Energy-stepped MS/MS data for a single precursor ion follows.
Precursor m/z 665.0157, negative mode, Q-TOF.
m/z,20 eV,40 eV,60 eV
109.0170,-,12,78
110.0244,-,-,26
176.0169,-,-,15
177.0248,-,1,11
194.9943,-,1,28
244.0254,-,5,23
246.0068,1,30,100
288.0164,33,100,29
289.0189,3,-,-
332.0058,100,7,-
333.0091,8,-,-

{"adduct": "[2M-H]-", "fragments": "332.0058 C15H10NO4S2-, 288.0164 C14H10NO2S2-, 176.0169 C9H6NOS-, 110.0244 C5H4NO2-, 109.0170 C5H3NO2-", "formula": "C15H11NO4S2", "smiles": "O=C(O)c1ccc(C(=O)NC(c2cccs2)c2cccs2)o1"}
